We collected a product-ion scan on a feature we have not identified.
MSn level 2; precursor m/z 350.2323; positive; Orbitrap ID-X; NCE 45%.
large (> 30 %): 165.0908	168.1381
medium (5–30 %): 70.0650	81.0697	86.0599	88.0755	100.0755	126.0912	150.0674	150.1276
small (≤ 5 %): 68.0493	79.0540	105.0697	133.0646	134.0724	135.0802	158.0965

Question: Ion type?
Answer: [M+H]+
Question: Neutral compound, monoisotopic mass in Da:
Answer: 349.2253
Question: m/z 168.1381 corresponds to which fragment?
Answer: C10H18NO+
Question: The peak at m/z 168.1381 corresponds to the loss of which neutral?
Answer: C10H14O3
Question: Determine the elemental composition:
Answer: C20H31NO4
Question: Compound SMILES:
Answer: COc1ccc(CCOC2CCCCC2N2CCC(O)C2)cc1OC
Question: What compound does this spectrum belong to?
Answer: Vernakalant
